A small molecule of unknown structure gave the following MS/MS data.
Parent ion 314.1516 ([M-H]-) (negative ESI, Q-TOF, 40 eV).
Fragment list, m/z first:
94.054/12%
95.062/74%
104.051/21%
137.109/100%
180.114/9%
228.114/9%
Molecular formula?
C17H21N3O3
Identify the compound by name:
3-{[(3,5-dimethyl-1-propyl-1H-pyrazol-4-yl)formamido]methyl}benzoic acid
Inferred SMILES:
CCCn1nc(C)c(C(=O)NCc2cccc(C(=O)O)c2)c1C
